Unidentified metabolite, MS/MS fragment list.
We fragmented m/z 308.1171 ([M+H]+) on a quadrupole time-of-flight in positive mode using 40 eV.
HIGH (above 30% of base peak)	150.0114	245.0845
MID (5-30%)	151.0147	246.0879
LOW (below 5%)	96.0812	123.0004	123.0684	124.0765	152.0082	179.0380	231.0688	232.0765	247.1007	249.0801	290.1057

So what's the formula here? C15H18ClN3O2. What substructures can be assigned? amide, alcohol, tertiary amine, nitrile, benzene ring, piperidine, aryl chloride. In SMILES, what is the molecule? N#Cc1ccc(CN2CCCC(O)(CC(N)=O)C2)c(Cl)c1.
